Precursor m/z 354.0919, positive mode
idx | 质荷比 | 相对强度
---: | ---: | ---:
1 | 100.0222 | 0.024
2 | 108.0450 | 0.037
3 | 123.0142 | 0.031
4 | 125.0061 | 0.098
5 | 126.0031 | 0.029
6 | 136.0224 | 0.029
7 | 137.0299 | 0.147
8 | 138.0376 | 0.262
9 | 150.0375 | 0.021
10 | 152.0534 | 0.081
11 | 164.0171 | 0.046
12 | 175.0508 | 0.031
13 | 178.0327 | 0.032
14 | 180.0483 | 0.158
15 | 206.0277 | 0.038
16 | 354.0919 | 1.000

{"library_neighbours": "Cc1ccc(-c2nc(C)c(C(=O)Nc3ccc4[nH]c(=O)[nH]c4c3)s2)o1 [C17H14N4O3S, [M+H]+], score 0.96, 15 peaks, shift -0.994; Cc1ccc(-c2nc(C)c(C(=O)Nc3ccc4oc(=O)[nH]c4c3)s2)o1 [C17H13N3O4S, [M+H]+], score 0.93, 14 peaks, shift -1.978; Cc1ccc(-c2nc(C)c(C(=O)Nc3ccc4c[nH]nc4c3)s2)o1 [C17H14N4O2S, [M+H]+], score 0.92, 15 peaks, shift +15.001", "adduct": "[M+H]+", "candidate_formulas": "C8H22ClFN5O3PS (-2.1 ppm), C12H14F3N3O6 (+3.3 ppm), C18H15N3O3S (+3.4 ppm), C11H17F5NO4P (+8.7 ppm); 99 CHNOPSFCl formulas within 10 ppm", "formula": "C18H15N3O3S", "fragments": "180.0483 C9H10NOS+; 164.0171 C8H6NOS+; 152.0534 C8H10NS+; 138.0376 C7H8NS+; 137.0299 C7H7NS+", "smiles": "Cc1ccc(-c2nc(C)c(C(=O)Nc3ccc4oc(C)nc4c3)s2)o1", "name": "4-methyl-N-(2-methyl-1,3-benzoxazol-5-yl)-2-(5-methylfuran-2-yl)-1,3-thiazole-5-carboxamide", "instrument": "Bruker timsTOF Pro 2", "collision_energy": "20/40/60 eV combined"}
